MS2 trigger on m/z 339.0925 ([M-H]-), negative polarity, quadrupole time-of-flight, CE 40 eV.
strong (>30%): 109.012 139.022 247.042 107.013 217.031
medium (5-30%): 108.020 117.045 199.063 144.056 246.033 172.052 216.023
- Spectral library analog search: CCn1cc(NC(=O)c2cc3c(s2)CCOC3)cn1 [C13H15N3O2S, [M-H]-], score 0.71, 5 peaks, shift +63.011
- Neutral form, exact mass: 340.0994
- Which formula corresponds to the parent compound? C17H16N4O2S
- Precursor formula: C17H15N4O2S-
- Elucidated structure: O=C(Nc1cnn(Cc2ccncc2)c1)c1cc2c(s1)CCOC2
